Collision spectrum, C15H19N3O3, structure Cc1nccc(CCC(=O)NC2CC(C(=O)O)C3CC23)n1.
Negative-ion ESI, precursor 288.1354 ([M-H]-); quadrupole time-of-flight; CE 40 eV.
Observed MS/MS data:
         质荷比         相对强度
-------------------------
     94.0661            3
     96.0816            2
    119.0611           11
    121.0769            6
    132.0326            3
    140.0713          100
    147.0563            6
    164.0826            7
CCS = 245.0
